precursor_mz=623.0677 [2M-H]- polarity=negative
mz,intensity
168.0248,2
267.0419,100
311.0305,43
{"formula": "C13H10F2N2O3S", "rdbe": "9", "instrument": "Bruker timsTOF Pro 2", "collision_energy": "20 eV", "ccs": "233.5"}
